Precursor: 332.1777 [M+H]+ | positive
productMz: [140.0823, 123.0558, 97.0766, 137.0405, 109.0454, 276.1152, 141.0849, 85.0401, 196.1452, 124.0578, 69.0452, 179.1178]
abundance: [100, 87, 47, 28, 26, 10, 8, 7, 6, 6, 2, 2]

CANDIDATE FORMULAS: C15H23F2N3O3 (-1.0 ppm), C18H22FN3O2 (+2.5 ppm), C14H28ClF2NO3 (-6.5 ppm); 38 CHNOPSFCl formulas within 10 ppm
FORMULA: C18H22FN3O2
DIAGNOSTIC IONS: 109.0454 = fluorobenzyl
SMILES: CCc1c(C(=O)NC2COc3cccc(F)c32)cnn1CC(C)C
INSTRUMENT: Bruker timsTOF Pro 2
COLLISION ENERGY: 40 eV
CCS: 185.7
